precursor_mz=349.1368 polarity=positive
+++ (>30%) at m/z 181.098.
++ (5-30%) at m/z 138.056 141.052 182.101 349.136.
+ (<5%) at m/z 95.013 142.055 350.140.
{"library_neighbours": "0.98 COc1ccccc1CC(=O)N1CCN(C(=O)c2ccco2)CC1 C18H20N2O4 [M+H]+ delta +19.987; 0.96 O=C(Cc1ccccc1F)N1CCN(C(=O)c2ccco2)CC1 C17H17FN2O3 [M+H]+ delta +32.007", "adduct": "[M+H]+", "formula": "C18H18F2N2O3", "fragments": "141.052 C8H7F2+", "groups": "amide, benzene ring, piperazine, furan, aryl fluoride", "smiles": "C(=O)(c1ccco1)N1CCN(C(=O)C(C)c2c(F)cccc2F)CC1", "instrument": "Bruker timsTOF Pro 2", "collision_energy": "20 eV", "ccs": "177.4"}
